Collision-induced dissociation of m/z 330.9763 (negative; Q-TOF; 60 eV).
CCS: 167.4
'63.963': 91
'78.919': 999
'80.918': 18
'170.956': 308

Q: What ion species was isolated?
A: [M-H]-
Q: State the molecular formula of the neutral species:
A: C11H13BrN2O3S
Q: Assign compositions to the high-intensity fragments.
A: 170.956 C5H4BrN2-, 78.919 Br-, 63.963 O2S-
Q: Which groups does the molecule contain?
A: amide; sulfone; pyridine; aryl bromide
Q: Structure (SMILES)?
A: O=C(CC1CCS(=O)(=O)C1)Nc1ccc(Br)cn1
